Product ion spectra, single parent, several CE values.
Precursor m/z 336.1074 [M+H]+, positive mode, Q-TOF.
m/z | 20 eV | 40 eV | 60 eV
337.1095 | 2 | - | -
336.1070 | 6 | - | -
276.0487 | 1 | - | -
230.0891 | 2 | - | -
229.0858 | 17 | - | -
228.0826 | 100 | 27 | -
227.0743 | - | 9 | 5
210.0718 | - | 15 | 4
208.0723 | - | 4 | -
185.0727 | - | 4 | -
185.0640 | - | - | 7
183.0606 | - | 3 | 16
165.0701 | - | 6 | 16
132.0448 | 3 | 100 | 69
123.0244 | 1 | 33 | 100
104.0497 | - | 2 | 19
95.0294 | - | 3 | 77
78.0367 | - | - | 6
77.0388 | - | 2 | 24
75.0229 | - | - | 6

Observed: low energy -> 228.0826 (C14H11FNO+) base peak; high energy -> 123.0244 (C7H4FO+) base peak.
Fragments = 228.0826 C14H11FNO+, 210.0718 C14H9FN+, 132.0448 C8H6NO+, 123.0244 C7H4FO+, 104.0497 C7H6N+, 95.0294 C6H4F+, 77.0388 C6H5+
Formula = C17H18FNO3S
Smiles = CC(C)S(=O)(=O)Cc1cccc(NC(=O)c2cccc(F)c2)c1
